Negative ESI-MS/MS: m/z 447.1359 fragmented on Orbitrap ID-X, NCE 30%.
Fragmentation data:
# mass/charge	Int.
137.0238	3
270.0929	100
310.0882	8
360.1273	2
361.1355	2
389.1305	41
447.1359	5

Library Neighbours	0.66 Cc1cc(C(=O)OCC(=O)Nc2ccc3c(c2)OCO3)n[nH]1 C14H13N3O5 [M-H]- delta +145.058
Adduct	[M-H]-
Neutral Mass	448.1435
Candidate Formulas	C25H21FN2O5 (-0.6 ppm), C12H23ClF6N6O3 (+1.7 ppm), C20H21F5N2O4 (+2.3 ppm), C14H23F3N4O9 (+3.3 ppm), C28H20F4O (-4.1 ppm); 134 CHNOPSFCl formulas within 5 ppm
Formula	C25H21FN2O5
Rdbe	16
Smiles	O=C(COc1cccc2c1CCN(Cc1ccc(F)cc1)C2=O)Nc1ccc2c(c1)OCO2
